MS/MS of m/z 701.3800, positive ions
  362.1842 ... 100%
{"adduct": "[2M+Na]+", "formula": "C20H25N3O2", "fragments": "362.1842 C20H25N3NaO2+", "rdbe": "10", "instrument": "Bruker timsTOF Pro 2", "collision_energy": "20 eV", "ccs": "280.4"}
